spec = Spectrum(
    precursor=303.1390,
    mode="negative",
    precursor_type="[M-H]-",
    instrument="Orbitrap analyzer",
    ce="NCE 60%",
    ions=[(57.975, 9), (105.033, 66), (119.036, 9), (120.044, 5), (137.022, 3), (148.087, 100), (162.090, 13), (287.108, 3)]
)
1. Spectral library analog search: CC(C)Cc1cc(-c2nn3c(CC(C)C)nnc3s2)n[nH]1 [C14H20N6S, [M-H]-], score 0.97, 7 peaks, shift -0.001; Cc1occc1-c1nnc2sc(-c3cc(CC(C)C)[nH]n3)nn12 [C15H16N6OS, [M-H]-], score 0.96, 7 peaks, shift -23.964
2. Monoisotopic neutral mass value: 304.1470
3. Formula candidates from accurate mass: C21H20O2 (-0.2 ppm), C13H21F5O2 (+0.3 ppm), C14H20N6S (-2.4 ppm), C15H26Cl2N2 (-3.4 ppm), C10H23ClF2N4O2 (-4.9 ppm); 16 CHNOPSFCl formulas within 5 ppm
4. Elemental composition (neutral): C14H20N6S
5. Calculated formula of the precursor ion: C14H19N6S-
6. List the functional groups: pyrazole
7. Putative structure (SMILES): CC(C)(C)c1nnc2sc(-c3cc(CC(C)C)[nH]n3)nn12
8. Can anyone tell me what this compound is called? 3-tert-butyl-6-(3-isobutyl-1H-pyrazol-5-yl)[1,2,4]triazolo[3,4-b][1,3,4]thiadiazole
